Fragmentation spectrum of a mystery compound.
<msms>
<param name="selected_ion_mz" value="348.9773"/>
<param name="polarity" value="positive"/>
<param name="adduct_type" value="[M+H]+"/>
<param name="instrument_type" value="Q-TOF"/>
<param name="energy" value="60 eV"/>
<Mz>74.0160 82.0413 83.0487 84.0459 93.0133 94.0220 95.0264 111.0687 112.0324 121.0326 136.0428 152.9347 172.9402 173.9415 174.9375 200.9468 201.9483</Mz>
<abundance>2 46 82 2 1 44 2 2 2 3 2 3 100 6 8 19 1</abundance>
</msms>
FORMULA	C10H10BrFN4O2S
SMILES	CN(Cc1nnc[nH]1)S(=O)(=O)c1cc(F)ccc1Br
NAME	2-bromo-5-fluoro-N-methyl-N-[(4H-1,2,4-triazol-3-yl)methyl]benzene-1-sulfonamide
